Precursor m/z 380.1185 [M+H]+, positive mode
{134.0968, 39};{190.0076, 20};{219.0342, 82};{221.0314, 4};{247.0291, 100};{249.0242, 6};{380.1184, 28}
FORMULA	C19H17N5O2S
RDBE	14
SMILES	O=C(NCC(=O)N1CCCc2ccccc21)c1cnc(-c2ncccn2)s1
INSTRUMENT	Bruker timsTOF Pro 2
COLLISION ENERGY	20 eV
CCS	197.8
